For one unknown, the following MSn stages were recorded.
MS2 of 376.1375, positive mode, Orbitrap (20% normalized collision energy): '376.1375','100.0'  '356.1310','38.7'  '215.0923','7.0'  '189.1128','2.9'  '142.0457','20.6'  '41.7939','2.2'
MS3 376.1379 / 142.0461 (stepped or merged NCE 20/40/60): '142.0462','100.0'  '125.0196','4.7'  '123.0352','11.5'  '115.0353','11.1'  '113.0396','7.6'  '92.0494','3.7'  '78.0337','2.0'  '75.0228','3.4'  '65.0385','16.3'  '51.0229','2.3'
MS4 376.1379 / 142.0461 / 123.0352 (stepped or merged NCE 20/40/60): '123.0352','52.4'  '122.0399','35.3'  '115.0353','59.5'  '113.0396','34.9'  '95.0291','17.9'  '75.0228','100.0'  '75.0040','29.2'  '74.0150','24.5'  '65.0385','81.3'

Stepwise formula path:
C18H17F3N5O+, minus C11H11FN4O gives C7H6F2N+
{"adduct": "[M+H]+", "formula": "C18H16F3N5O", "smiles": "Cn1nc(-c2cccnc2)cc1CNC(=O)Nc1ccc(C(F)(F)F)cc1"}
